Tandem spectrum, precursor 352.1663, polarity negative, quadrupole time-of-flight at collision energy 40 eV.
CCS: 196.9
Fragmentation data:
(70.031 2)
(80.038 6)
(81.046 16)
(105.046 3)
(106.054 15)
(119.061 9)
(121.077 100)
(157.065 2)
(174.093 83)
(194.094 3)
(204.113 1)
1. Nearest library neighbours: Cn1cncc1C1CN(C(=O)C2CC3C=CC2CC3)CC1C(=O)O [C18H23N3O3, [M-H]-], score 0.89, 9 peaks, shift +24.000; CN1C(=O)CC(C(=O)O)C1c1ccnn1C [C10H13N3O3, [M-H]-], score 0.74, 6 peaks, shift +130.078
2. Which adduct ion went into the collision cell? [M-H]-
3. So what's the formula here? C20H23N3O3
4. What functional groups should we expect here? carboxylic acid, amide, benzene ring, pyrrolidine, imidazole
5. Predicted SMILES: Cn1cncc1C1CN(C(=O)C2CC(c3ccccc3)C2)CC1C(=O)O
6. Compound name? (3RS,4RS)-4-(1-methyl-1H-imidazol-5-yl)-1-[(1s,3s)-3-phenylcyclobutanecarbonyl]pyrrolidine-3-carboxylic acid
